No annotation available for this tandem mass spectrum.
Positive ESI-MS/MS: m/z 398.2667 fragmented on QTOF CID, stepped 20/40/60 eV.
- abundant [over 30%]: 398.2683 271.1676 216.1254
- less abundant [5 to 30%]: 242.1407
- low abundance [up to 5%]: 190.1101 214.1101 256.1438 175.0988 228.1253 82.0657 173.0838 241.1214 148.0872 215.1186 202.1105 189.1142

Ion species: [M+H]+
Composition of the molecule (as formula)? C21H31N7O
Q: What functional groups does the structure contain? amide, tertiary amine, aniline nitrogen, piperazine, pyrazole
Which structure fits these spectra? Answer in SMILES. Cc1cc(C)n(-c2cncc(N3CCN(CC(=O)NC4CCCCC4)CC3)n2)n1
